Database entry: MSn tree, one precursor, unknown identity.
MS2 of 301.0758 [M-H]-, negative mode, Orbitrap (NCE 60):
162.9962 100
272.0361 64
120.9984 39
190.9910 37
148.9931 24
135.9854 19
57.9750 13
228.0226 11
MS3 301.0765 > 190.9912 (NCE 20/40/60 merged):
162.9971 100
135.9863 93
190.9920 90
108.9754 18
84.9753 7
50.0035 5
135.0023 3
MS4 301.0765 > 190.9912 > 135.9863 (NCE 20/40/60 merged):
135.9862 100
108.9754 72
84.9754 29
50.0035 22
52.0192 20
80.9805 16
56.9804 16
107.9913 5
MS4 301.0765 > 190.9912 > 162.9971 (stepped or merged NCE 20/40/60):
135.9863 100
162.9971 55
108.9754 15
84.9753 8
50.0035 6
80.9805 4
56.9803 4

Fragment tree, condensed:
C14H13N4O2S- -(C6H10N2)-> C8H3N2O2S- -(C2HNO)-> C6H2NOS-
C14H13N4O2S- -(C6H10N2)-> C8H3N2O2S- -(CO)-> C7H3N2OS-
What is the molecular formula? C14H14N4O2S. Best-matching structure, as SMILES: CCOc1ccc2nc(NC(=O)c3ccnn3C)sc2c1.
